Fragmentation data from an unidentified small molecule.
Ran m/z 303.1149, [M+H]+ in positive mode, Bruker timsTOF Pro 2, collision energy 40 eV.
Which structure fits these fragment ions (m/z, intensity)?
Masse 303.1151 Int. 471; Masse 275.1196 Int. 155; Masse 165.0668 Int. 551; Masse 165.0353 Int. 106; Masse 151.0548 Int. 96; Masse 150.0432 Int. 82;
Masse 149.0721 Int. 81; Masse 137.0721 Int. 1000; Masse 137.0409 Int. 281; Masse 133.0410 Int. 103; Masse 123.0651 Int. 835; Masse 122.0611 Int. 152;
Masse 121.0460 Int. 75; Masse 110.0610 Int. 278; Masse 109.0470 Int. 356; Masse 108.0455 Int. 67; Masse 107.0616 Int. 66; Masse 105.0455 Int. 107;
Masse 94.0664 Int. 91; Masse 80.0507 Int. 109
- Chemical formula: C16H15FN2O3
- Deduced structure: COc1cc(CNC(=O)C2Cc3cc(F)ccc3O2)ccn1
